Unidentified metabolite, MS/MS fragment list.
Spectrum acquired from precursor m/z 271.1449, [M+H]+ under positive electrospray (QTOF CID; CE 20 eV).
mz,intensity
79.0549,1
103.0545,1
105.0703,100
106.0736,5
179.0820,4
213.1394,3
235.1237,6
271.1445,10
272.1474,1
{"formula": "C16H18N2O2", "smiles": "Cc1ccccc1CNc1ccccc1NC(=O)CO"}
